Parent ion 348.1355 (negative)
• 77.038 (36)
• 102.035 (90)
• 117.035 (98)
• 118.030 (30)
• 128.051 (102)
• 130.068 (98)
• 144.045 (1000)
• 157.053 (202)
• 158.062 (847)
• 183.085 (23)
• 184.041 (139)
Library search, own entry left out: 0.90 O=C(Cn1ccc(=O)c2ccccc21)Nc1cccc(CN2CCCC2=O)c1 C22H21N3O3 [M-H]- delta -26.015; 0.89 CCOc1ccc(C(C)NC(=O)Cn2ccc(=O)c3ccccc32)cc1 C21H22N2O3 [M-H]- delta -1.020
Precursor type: [M-H]-
Formulas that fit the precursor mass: C20H19N3O3 (+0.4 ppm), C18H24NO4P (-4.3 ppm), C14H27ClF3NOS (-7.5 ppm); 64 CHNOPSFCl formulas within 10 ppm
Which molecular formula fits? C20H19N3O3
Record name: N,N-dimethyl-3-[2-(4-oxo-1,4-dihydroquinolin-1-yl)acetamido]benzamide
Can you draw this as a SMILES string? CN(C)C(=O)c1cccc(NC(=O)Cn2ccc(=O)c3ccccc32)c1
Instrument: Bruker timsTOF Pro 2
Energy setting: 40 eV
CCS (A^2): 199.6
